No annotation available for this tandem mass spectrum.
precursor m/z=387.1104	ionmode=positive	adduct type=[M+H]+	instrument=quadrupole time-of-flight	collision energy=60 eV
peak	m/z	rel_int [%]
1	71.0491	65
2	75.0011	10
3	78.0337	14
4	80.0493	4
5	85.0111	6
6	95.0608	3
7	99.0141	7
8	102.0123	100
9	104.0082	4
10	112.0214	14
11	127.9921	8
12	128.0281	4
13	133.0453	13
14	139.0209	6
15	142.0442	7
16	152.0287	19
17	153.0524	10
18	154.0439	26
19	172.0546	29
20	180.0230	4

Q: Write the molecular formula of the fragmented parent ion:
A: C16H18F3N4O2S+
Q: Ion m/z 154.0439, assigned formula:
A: C6H8N3S+
Q: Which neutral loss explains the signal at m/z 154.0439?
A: C10H10F3NO2
Q: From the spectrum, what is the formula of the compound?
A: C16H17F3N4O2S
Q: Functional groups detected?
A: urea; benzene ring; trifluoromethyl
Q: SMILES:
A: O=C(NCCc1ccc(C(F)(F)F)cc1)Nc1nnc(C2CCCO2)s1
